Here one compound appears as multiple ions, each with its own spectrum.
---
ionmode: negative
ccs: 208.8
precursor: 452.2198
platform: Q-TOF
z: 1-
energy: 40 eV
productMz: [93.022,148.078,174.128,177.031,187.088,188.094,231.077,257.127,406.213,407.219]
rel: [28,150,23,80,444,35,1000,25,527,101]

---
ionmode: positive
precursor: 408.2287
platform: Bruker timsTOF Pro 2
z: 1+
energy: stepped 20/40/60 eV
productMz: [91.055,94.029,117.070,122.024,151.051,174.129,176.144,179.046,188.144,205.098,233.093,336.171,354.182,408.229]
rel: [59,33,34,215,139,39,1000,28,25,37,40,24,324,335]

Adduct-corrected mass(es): 407.2216 from 452.2198 as [M+HCOO]-, 407.2214 from 408.2287 as [M+H]+.
formula: C24H29N3O3
fragments: from the [M+HCOO]- precursor, 406.213 C24H28N3O3-; 231.077 C12H11N2O3-; 187.088 C11H11N2O-; 177.031 C8H5N2O3-; 148.078 C9H10NO-
smiles: O=C(NCC(=O)N1CCC(Cc2ccccc2)CC1)c1ccnc(OC2CCC2)c1
